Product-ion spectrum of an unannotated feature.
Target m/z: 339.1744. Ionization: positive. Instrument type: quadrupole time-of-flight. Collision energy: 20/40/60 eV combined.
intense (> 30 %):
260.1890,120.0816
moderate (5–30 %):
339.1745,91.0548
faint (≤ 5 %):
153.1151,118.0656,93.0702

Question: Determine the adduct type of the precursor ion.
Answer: [M+H]+
Question: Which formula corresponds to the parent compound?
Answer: C17H26N2O3S
Question: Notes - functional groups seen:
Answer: amide, aniline nitrogen, sulfonamide, benzene ring, long alkyl chain
Question: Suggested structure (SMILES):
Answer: Cc1ccccc1N(CC(=O)N1CCCCCCC1)S(C)(=O)=O
